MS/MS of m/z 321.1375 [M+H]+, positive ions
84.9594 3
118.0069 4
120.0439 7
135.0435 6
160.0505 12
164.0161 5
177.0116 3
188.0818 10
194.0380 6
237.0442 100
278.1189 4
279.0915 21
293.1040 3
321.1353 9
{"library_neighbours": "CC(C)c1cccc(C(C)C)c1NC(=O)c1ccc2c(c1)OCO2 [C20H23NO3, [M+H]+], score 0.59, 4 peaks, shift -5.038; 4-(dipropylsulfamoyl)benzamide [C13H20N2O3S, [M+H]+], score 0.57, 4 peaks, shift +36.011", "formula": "C15H20N4O2S", "fragments": "279.0915 C12H15N4O2S+, 237.0442 C9H9N4O2S+", "groups": "aniline nitrogen, thioether, benzene ring", "smiles": "CCCSc1n[nH]c(=O)nc1Nc1ccccc1OC(C)C", "name": "5-(2-isopropoxyanilino)-6-(propylsulfanyl)-1,2,4-triazin-3(2H)-one", "instrument": "Orbitrap ID-X", "collision_energy": "NCE 45%"}
